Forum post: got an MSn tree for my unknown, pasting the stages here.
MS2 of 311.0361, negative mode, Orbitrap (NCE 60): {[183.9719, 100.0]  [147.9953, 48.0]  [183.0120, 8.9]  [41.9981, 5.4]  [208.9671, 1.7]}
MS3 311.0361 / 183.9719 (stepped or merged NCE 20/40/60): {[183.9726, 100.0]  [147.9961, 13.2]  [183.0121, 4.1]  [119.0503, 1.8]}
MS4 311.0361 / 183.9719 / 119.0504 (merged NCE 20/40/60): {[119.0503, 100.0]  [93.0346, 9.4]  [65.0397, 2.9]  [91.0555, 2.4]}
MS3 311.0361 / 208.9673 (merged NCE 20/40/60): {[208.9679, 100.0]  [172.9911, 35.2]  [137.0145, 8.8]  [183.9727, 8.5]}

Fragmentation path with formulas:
C14H13Cl2N2O2-, minus C6H9NO2 gives C8H4Cl2N-
C14H13Cl2N2O2-, minus C5H10O2 gives C9H3Cl2N2-
1. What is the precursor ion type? [M-H]-
2. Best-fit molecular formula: C14H14Cl2N2O2
3. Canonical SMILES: CC1(NC(=O)c2cc3c(Cl)c(Cl)ccc3[nH]2)CCOC1
